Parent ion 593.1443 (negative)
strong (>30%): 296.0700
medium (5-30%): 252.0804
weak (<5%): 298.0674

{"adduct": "[2M-H]-", "formula": "C14H16ClNO4", "rdbe": "7", "smiles": "COC1(CC(=O)Nc2ccc(Cl)c(C(=O)O)c2)CCC1", "instrument": "Bruker timsTOF Pro 2", "collision_energy": "20 eV", "ccs": "236.8"}
